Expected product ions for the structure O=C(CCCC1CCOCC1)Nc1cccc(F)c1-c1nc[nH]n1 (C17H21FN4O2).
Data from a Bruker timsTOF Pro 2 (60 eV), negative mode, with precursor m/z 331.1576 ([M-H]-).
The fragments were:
Tall (>30%) | 115.0300 157.0518 [C8H5N4-] 177.0583 [C8H6FN4-]
Medium (5-30%) | 128.0378 [C8H4N2-] 129.0419
Short (<5%) | 102.0351 135.0364
Collision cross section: 176.0
